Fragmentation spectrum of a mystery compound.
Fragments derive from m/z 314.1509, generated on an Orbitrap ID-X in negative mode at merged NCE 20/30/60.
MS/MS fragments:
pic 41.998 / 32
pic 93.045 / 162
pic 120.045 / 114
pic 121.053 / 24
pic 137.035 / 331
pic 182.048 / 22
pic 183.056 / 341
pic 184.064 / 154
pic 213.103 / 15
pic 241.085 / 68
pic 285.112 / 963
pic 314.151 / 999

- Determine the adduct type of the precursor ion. [M-H]-
- What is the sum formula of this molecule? C17H21N3O3
- What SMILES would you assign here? CCOc1ccc(Nc2ncccc2C(=O)NCC(C)O)cc1
